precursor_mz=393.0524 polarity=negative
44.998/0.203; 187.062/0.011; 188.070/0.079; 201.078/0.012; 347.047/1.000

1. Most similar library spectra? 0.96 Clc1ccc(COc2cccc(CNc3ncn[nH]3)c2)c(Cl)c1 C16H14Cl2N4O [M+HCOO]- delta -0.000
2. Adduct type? [M+HCOO]-
3. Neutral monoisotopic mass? 348.0545
4. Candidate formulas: C11H13FN4O6S (+0.6 ppm), C16H14Cl2N4O (-0.8 ppm), C11H10F6N2O4 (-0.8 ppm), C12H14F5O4P (-2.3 ppm), C15H18Cl2O5 (+3.1 ppm); 66 CHNOPSFCl formulas within 5 ppm
5. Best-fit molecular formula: C16H14Cl2N4O
6. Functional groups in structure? benzene ring; aryl chloride
7. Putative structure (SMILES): Clc1cccc(Cl)c1COc1cccc(CNc2ncn[nH]2)c1
8. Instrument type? Orbitrap ID-X
9. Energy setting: NCE 20%
